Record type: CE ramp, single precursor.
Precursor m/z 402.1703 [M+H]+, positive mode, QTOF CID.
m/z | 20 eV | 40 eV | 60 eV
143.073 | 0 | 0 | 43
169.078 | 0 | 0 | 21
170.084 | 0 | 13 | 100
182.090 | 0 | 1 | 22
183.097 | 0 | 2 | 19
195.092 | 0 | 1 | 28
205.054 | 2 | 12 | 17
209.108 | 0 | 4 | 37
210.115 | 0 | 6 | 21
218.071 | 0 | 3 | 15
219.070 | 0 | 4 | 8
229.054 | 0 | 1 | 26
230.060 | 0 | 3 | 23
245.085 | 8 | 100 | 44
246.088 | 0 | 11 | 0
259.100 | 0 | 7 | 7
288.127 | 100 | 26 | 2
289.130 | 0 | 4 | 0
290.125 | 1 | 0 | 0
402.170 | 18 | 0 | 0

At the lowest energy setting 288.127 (C16H19ClN3+) is the base peak; at the highest, 170.084 (C11H10N2+) is.
Key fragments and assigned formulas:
288.127 C16H19ClN3+; 245.085 C14H14ClN2+; 229.054 C13H10ClN2+; 209.108 C14H13N2+; 205.054 C11H10ClN2+; 195.092 C13H11N2+; 170.084 C11H10N2+
Formula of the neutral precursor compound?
C20H24ClN5O2
What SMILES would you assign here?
COCc1noc(CN2Cc3cnn(-c4ccccc4Cl)c3CC(C)(C)C2)n1
